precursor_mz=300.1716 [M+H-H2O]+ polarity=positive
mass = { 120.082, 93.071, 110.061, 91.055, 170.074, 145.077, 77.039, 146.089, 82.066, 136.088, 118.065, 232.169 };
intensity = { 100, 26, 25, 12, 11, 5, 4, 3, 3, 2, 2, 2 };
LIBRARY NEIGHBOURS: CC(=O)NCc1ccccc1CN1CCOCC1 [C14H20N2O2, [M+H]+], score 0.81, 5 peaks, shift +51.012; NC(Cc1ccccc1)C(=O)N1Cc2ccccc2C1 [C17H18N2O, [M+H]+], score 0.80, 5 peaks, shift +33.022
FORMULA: C17H23N3O3
DIAGNOSTIC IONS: 91.055 = benzyl/tropylium; 77.039 = phenyl
SMILES: CCc1noc(CC)c1CNC(=O)NCc1ccccc1CO
INSTRUMENT: Bruker timsTOF Pro 2
COLLISION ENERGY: 40 eV
CCS: 173.2
